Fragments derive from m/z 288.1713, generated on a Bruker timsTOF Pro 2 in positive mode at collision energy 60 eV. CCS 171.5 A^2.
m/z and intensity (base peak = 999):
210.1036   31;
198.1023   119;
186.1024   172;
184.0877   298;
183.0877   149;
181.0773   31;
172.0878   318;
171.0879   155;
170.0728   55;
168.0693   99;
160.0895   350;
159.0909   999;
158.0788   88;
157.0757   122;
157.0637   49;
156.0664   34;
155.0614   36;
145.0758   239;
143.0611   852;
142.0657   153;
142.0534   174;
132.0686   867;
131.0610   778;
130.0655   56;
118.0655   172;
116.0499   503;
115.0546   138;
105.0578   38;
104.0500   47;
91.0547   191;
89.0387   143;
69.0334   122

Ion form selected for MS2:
[M+H]+
Monoisotopic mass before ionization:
287.1634
Annotated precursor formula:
C16H22N3O2+
Assign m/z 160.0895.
C9H10N3+
To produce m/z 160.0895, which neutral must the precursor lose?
C7H12O2
Formula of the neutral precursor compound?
C16H21N3O2
Note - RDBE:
8
Molecular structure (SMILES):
CCOC1CC(Nc2ncnc3c(C)cccc23)C1OC
